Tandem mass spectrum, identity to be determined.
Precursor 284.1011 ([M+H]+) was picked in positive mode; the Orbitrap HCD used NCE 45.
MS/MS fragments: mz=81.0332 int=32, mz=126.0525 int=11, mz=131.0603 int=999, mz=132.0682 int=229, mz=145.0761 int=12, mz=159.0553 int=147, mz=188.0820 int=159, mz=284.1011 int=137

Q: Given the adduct [M+H]+, what is the neutral mass? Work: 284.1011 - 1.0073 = 283.0938 Da.
formula_candidates=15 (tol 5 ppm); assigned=C13H12F3N3O; error=+2.0 ppm; rdbe=8
Annotated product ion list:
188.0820 C10H10N3O+, loss of C3H3F3
159.0553 C9H7N2O+, loss of C4H6F3N
132.0682 C8H8N2+, loss of C5H5F3NO
131.0603 C8H7N2+, loss of C5H6F3NO
81.0332 C5H5O+, loss of C8H8F3N3
Portions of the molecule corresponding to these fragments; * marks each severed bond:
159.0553 *C(=O)Cc1c[nH]c2ncccc12
132.0682 *Cc1c[nH]c2ncccc12
131.0603 *Cc1c[nH]c2ncccc12
Hence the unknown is C(C(=O)N1CC(C(F)(F)F)C1)c1c[nH]c2ncccc12, corresponding to C13H12F3N3O.
